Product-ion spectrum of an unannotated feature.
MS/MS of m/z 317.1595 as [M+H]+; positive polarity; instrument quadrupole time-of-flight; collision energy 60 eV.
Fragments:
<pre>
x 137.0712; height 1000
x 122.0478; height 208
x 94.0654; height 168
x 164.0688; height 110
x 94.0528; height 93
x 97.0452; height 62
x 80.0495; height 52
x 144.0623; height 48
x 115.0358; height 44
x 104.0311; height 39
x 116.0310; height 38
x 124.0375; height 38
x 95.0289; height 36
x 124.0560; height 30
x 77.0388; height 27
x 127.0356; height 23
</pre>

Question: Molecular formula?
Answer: C14H19F3N4O
Question: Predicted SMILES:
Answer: CC(C)c1cc(C(=O)NCC23CNCC2(C(F)(F)F)C3)n[nH]1
